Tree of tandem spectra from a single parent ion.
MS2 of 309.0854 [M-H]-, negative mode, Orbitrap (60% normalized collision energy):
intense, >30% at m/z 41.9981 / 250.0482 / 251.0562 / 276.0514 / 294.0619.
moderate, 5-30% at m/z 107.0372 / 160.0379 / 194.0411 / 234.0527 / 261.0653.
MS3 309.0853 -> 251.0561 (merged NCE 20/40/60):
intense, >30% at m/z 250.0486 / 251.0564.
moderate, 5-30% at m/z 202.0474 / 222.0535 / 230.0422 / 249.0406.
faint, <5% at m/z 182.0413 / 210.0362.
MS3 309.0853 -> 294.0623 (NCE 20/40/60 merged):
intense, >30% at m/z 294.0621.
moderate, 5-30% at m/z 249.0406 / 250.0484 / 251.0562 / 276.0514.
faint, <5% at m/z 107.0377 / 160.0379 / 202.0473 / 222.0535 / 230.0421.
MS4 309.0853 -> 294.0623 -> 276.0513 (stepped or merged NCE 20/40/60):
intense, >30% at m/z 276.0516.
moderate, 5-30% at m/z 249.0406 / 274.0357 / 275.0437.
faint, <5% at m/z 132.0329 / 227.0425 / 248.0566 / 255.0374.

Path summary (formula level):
C15H12F3N2O2- -(C2H4NO)-> C13H8F3NO-
C15H12F3N2O2- -(CH3)-> C14H9F3N2O2- -(H2O)-> C14H7F3N2O-
1. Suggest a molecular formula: C15H13F3N2O2
2. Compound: 5-methoxy-2-[3-(trifluoromethyl)anilino]benzamide
3. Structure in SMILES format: COc1ccc(Nc2cccc(C(F)(F)F)c2)c(C(N)=O)c1
